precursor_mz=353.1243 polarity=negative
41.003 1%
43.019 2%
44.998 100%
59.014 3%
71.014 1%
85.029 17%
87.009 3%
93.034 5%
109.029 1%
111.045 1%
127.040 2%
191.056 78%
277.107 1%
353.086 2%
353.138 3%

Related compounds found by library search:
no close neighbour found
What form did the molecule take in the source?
[M+HCOO]-
Which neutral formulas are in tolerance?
C16H20O6 (+0.4 ppm), C10H13FN10O (+1.0 ppm), C14H20ClF3N2 (-2.0 ppm); 20 CHNOPSFCl formulas within 5 ppm
Which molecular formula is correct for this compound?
C16H20O6
What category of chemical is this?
Terpene lactones
Best-matching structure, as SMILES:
C=CC12COC(=O)C(=C)C1C(O)C(C(=C)C(=O)OC)C(O)C2
Proper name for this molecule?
12-Methoxyvernolepin
Known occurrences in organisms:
Baccharoides lasiopus
MS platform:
Orbitrap ID-X, MSn scans merged into one pseudo-MS2
Energy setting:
NCE 15/20/40/60 merged
